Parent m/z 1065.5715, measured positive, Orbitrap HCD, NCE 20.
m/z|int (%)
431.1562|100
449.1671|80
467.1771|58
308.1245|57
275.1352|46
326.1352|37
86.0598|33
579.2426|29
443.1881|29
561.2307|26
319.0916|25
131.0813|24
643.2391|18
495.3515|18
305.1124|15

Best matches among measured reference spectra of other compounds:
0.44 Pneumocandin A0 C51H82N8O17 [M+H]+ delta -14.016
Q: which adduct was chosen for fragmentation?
[M+H]+
Molecular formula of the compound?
C50H80N8O17
What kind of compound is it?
Carboxylic acids and derivatives / Amino acids, peptides, and analogues
Structure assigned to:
Pneumocandin B0
Elucidated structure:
CCC(C)CC(C)CCCCCCCCC(=O)NC1CC(O)C(O)NC(=O)C2C(O)CCN2C(=O)C(C(O)CC(N)=O)NC(=O)C(C(O)C(O)c2ccc(O)cc2)NC(=O)C2CC(O)CN2C(=O)C(C(C)O)NC1=O
Typical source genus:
Glarea
